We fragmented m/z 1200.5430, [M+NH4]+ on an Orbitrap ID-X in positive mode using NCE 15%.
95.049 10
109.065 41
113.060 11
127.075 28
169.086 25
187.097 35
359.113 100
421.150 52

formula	C57H82O26
precursor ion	C57H86NO26+
fragments	187.097 C9H15O4+, 169.086 C9H13O3+, 127.075 C7H11O2+, 113.060 C6H9O2+, 109.065 C7H9O+
class	Organooxygen compounds / Carbohydrates and carbohydrate conjugates
smiles	C1(OC2CC(OC3CC(C)(O)C(OC(C)=O)C(C)O3)C(O)C(C)O2)CC(OC2C(=O)c3c(cc4cc(OC5CC(OC6CC(O)C(OC)C(C)O6)C(OC(C)=O)C(C)O5)c(C)c(O)c4c3O)CC2C(OC)C(=O)C(O)C(C)O)OC(C)C1O
name	chromomycin a3
